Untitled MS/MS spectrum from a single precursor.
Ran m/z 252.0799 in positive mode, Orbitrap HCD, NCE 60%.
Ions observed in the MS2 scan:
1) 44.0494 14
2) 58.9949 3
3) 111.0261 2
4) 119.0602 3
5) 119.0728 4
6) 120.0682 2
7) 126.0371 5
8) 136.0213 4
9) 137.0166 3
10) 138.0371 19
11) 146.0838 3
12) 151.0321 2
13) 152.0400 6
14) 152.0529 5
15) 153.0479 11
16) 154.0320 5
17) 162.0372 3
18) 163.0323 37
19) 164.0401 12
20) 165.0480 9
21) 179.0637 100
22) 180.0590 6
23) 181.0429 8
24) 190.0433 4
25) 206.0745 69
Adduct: [M+H]+
Formula: C11H13N3O2S
Smiles: OC(=O)C(C)Nc1ncnc2sc(C)c(C)c12
